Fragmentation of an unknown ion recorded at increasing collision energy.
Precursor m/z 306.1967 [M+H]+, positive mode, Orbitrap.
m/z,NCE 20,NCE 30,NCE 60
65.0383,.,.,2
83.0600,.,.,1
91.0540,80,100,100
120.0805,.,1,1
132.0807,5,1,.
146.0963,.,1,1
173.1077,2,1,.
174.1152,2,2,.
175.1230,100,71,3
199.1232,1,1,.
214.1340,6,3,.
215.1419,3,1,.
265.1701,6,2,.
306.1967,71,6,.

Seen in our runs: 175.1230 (C11H15N2+) tops the low-energy scan, 91.0540 (C7H7+) tops the high-energy scan.
Fragments: 175.1230 C11H15N2+, 91.0540 C7H7+
Formula: C20H23N3
Smiles: N#CCC1CN(Cc2ccccc2)CCN1Cc1ccccc1
Name: (S)-2-(1,4-Dibenzylpiperazin-2-yl)acetonitrile
